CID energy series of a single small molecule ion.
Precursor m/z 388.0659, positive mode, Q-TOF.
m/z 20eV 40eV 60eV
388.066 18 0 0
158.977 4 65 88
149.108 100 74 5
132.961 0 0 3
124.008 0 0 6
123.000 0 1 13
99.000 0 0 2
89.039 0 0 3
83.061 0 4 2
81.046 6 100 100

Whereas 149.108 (C9H13N2+) is the most intense fragment under gentle conditions, 81.046 (C4H5N2+) prevails under harsh ones.
adduct	[M+H]+
fragments	158.977 C7H5Cl2+, 149.108 C9H13N2+, 81.046 C4H5N2+
formula	C16H19Cl2N3O2S
smiles	O=S(=O)(Cc1c(Cl)cccc1Cl)NCc1ccn(C2CCCC2)n1
